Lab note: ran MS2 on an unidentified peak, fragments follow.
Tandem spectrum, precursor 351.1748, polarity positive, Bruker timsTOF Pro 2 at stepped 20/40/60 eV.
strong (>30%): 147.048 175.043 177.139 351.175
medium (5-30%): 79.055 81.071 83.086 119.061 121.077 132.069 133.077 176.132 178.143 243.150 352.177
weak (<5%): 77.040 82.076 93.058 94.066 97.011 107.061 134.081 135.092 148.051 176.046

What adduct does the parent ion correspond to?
[M+H]+
Determine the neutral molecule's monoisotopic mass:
350.1664
Which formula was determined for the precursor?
C18H27N2O3S+
Fragment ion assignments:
177.139 C11H17N2+, 175.043 C7H11O3S+, 147.048 C6H11O2S+
Which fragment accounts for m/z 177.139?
C11H17N2+
Neutral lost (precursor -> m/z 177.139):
C7H10O3S
Which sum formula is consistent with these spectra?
C18H26N2O3S
Double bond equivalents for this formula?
7
Notes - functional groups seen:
amide, aniline nitrogen, benzene ring
Common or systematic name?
3-{2-oxo-2-[3-(propan-2-yl)-1,2,3,4-tetrahydroquinoxalin-1-yl]ethyl}-1lambda6-thiane-1,1-dione
Structure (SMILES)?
CC(C)C1CN(C(=O)CC2CCCS(=O)(=O)C2)c2ccccc2N1
